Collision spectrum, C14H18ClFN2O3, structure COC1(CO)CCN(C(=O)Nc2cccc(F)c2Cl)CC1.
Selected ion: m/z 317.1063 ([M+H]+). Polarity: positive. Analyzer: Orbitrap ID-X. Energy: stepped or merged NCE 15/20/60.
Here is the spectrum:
S 30-100%	96.0805 [C6H10N+],140.0704 [C7H10NO2+],267.0692 [C13H13ClFN2O+],285.0799 [C13H15ClFN2O2+]
M 5-30%	67.0539 [C5H7+],69.0695 [C5H9+],79.0539 [C6H7+],81.0569 [C5H7N+],94.0647 [C6H8N+],97.0645 [C6H9O+],114.0911 [C6H12NO+],158.0810 [C7H12NO3+]
